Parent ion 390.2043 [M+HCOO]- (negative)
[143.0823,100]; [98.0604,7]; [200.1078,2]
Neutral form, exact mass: 345.2052. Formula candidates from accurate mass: C10H29FN7O3P (+2.2 ppm), C19H27N3O3 (+2.5 ppm), C15H31F3NO2P (+4.8 ppm), C12H24FN9O2 (+6.9 ppm), C16H28F5NO (-8.7 ppm); 26 CHNOPSFCl formulas within 10 ppm. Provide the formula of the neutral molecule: C19H27N3O3. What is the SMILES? C1N(CCC(=O)NC2CCCc3ccccc32)CCCC1(O)C(N)=O. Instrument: Bruker timsTOF Pro 2. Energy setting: 40 eV. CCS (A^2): 200.7.
